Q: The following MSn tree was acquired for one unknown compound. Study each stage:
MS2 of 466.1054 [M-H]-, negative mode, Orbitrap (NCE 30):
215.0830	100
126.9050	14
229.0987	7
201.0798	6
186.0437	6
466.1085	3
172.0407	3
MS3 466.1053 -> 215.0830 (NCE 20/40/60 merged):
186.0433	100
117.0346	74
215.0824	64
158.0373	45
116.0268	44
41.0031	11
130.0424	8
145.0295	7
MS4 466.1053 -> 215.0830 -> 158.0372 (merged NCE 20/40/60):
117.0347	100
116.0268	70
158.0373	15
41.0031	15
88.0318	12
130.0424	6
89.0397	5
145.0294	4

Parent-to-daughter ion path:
C21H19F3N3O4S- -(C9H8F3NO2S)-> C12H11N2O2-
Q: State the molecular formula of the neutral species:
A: C21H20F3N3O4S
Q: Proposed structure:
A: CCOc1ccc(-c2ccc(=O)n(CCNS(=O)(=O)c3ccccc3C(F)(F)F)n2)cc1
